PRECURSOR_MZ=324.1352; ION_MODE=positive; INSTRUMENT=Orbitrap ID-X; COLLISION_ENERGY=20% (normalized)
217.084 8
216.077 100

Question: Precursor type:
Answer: [M+H]+
Question: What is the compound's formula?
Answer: C18H17N3O3
Question: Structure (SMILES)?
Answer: CN(C)c1oc(-c2ccc(COc3ccccc3C)o2)nc1C#N
